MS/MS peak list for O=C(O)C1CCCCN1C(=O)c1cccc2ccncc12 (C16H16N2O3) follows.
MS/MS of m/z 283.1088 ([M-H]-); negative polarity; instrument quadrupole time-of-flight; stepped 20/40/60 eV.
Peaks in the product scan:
128.0510 100% "C9H6N-" / 193.0771 8% "C13H9N2-" / 208.0636 10% "C13H8N2O-" / 209.1079 4% "C14H13N2-" / 211.1244 18% "C14H15N2-" / 237.1042 53% "C15H13N2O-" / 239.1192 51% "C15H15N2O-" / 283.1098 47% "C16H15N2O3-"
CCS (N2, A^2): 168.4
